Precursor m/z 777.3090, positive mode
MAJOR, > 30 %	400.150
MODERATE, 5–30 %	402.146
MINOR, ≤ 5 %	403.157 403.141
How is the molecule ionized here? [2M+Na]+. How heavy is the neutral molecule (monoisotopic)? 377.1596. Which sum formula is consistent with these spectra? C19H27N3OS2. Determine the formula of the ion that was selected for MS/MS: C38H54N6NaO2S4+. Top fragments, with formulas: 400.150 C19H27N3NaOS2+. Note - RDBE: 8. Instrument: Bruker timsTOF Pro 2. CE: 20 eV. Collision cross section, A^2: 264.0.
